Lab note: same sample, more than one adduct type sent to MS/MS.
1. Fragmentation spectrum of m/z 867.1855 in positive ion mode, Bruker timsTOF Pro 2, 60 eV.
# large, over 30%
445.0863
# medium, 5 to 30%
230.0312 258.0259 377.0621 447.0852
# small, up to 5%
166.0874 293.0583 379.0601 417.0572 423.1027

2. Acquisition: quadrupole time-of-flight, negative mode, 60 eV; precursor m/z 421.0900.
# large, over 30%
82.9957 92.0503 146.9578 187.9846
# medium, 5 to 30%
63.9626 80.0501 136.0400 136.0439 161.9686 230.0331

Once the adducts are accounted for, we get 422.0981 from 867.1855 as [2M+Na]+, 422.0973 from 421.0900 as [M-H]-.
FORMULA: C19H22N2O5S2
FRAGMENTS: from the [2M+Na]+ precursor, 445.0863 C19H22N2NaO5S2+; 230.0312 C9H12NO2S2+
SMILES: CCOC(=O)c1ccccc1NC(=O)C1CCCN(S(=O)(=O)c2cccs2)C1
NAME: ethyl 2-[1-(thiophene-2-sulfonyl)piperidine-3-amido]benzoate
